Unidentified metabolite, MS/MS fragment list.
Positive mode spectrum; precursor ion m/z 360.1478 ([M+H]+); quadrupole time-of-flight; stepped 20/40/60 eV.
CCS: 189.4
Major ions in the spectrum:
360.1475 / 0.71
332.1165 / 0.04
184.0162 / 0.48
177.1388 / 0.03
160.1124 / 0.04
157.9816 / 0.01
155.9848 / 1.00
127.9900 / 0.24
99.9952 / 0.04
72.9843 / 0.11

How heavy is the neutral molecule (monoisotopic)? 359.1401
What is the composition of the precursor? C19H23ClN3O2+
MS2 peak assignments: 332.1165 C17H19ClN3O2+; 184.0162 C8H7ClNO2+; 177.1388 C11H17N2+; 160.1124 C11H14N+; 155.9848 C6H3ClNO2+; 127.9900 C5H3ClNO+; 99.9952 C4H3ClN+
What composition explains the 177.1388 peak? C11H17N2+
What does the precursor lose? C2H4 (ethylene) to 332.1165
Formula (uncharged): C19H22ClN3O2
How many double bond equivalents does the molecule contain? 10
What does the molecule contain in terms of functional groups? amide; pyridine; piperidine; aryl chloride
Report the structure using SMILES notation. C1CC(Cc2ccccn2)CCN1C(=O)c1cnc(OCC)c(Cl)c1
